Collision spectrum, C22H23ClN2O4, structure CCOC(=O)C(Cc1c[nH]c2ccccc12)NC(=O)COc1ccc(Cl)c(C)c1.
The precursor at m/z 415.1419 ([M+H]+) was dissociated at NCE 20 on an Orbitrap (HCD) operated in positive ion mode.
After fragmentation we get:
   peak_mz  Intensity        Ion
   130.065          9     C9H8N+
   170.060          3   C11H8NO+
   171.092          3  C11H11N2+
   216.102         19 C13H14NO2+
   341.104        100 C19H18ClN2O2+
   369.099         10 C20H18ClN2O3+
